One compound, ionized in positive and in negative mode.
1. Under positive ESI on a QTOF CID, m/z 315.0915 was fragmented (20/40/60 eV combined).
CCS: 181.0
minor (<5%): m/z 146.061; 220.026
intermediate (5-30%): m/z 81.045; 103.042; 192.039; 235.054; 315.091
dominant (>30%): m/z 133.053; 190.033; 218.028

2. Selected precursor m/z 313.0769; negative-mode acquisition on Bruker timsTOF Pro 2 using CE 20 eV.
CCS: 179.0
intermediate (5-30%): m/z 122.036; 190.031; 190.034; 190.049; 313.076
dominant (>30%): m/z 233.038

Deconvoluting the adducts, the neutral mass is 314.0842 from 315.0915 as [M+H]+, 314.0842 from 313.0769 as [M-H]-.
Which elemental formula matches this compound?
C15H14N4O2S
Annotate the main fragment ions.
from the [M-H]- precursor, 233.038 C11H9N2O2S-; 190.034 C10H8NOS-; 122.036 C5H4N3O-
SMILES:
COc1ccc(-c2ncc(C(=O)NCc3ncc[nH]3)s2)cc1
